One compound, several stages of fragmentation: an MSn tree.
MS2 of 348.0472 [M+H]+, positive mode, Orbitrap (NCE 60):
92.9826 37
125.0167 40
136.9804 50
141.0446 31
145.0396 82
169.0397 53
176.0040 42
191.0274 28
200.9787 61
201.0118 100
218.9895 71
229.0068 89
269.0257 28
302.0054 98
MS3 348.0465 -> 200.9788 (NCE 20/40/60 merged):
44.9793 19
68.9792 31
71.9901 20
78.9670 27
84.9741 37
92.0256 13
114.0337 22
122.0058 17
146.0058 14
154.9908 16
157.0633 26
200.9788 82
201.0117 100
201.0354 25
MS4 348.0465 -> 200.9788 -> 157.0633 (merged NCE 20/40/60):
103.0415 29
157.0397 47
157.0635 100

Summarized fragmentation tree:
C15H14N3O3S2+ -(C9H9NO)-> C6H5N2O2S2+
- What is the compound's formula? C15H13N3O3S2
- Annotated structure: CCOC(=O)c1cnc(SC)nc1Sc1nc2ccccc2o1
